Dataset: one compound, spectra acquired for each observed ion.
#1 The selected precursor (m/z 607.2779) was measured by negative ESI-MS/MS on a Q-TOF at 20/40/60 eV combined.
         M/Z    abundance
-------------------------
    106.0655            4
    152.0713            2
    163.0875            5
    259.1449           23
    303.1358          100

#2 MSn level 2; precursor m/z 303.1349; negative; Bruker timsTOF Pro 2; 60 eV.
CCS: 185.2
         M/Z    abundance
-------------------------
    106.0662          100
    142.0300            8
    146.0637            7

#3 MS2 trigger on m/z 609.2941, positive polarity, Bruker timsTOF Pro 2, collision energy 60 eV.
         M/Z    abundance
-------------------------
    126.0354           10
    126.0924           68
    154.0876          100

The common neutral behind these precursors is 304.1426 from 607.2779 as [2M-H]-; 304.1422 from 303.1349 as [M-H]-; 304.1434 from 609.2941 as [2M+H]+.
{"formula": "C16H20N2O4", "fragments": "from the [M-H]- precursor, 142.0300 C9H4NO-; 106.0662 C7H8N-", "smiles": "Cc1cc(NC(=O)CN2CCCCCC2=O)cc(C(=O)O)c1"}
